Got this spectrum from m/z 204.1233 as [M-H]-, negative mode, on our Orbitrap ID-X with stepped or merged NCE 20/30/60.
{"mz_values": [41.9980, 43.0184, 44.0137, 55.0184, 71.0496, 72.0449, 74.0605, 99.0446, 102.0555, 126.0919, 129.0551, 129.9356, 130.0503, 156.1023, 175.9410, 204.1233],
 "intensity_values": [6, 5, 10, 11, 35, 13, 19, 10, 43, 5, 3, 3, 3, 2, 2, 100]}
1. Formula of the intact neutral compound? C9H19NO4
2. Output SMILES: CC(C)(CO)C(O)C(=O)NCCCO
